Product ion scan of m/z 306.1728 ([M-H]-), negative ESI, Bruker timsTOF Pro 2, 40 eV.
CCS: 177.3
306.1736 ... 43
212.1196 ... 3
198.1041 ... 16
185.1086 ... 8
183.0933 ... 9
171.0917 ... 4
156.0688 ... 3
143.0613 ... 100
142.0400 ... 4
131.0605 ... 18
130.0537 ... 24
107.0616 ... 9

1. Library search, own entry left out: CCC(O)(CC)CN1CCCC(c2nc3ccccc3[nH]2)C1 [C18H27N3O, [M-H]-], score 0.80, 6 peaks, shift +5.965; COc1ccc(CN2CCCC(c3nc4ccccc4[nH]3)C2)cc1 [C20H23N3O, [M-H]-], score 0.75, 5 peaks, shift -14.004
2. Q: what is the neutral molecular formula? C18H21N5
3. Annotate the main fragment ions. 143.0613 C9H7N2-, 131.0605 C8H7N2-, 130.0537 C8H6N2-
4. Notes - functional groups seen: tertiary amine; benzene ring; pyridine; piperidine; imidazole
5. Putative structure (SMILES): C1(c2nc3ccccc3[nH]2)CCCCN1Cc1ccnc(N)c1
